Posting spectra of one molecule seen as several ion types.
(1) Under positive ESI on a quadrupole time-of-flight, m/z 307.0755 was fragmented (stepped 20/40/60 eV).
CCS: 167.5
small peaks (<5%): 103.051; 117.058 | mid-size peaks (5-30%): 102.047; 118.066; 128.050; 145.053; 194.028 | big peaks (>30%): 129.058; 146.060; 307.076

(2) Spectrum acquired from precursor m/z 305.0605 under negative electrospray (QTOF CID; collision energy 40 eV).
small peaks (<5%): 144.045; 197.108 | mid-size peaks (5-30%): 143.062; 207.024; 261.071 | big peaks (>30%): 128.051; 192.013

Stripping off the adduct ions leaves 306.0682 from 307.0755 as [M+H]+, 306.0678 from 305.0605 as [M-H]-.
formula	C14H14N2O4S
fragments	from the [M-H]- precursor, 261.071 C13H13N2O2S-, 207.024 C9H7N2O2S-, 192.013 C9H6NO2S-, 128.051 C9H6N-
smiles	O=C(O)C1CCN(S(=O)(=O)c2cccc3cnccc23)C1
